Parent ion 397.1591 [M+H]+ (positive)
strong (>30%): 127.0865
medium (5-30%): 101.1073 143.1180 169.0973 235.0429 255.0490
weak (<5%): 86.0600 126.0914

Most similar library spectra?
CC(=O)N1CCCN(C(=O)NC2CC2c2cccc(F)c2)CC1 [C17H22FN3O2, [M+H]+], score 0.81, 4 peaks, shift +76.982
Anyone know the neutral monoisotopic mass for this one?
396.1522
Which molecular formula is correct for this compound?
C17H19F3N6O2
Formula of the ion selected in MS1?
C17H20F3N6O2+
Main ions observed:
255.0490 C10H6F3N4O+; 235.0429 C10H5F2N4O+; 169.0973 C8H13N2O2+; 143.1180 C7H15N2O+; 127.0865 C6H11N2O+; 126.0914 C7H12NO+; 101.1073 C5H13N2+; 86.0600 C4H8NO+
RDBE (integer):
10
Report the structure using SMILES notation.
CC(=O)N1CCN(C(=O)Nc2ccn(-c3ncccc3C(F)(F)F)n2)C(C)C1
Instrument:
Orbitrap ID-X
Collision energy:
NCE 30%
